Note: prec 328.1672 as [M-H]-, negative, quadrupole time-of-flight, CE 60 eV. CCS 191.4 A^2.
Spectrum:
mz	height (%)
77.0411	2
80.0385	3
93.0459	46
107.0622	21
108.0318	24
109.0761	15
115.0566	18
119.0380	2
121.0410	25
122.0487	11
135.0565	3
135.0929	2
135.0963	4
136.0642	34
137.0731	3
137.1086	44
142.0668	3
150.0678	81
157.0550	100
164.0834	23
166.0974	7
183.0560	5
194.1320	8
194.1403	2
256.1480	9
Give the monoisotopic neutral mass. 329.1739. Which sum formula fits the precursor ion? C18H22N3O3-. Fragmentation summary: 157.0550 C10H7NO-; 150.0678 C7H8N3O-; 93.0459 C5H5N2-. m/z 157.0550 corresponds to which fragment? C10H7NO-. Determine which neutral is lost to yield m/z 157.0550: C8H15N2O2. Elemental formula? C18H23N3O3. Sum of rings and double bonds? 9. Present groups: carboxylic acid, amide, benzene ring, pyrazole. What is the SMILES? CCn1cc(C(=O)N(C)Cc2ccc(C(=O)O)cc2)c(C(C)C)n1. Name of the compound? 4-({1-[1-ethyl-3-(propan-2-yl)-1H-pyrazol-4-yl]-N-methylformamido}methyl)benzoic acid.
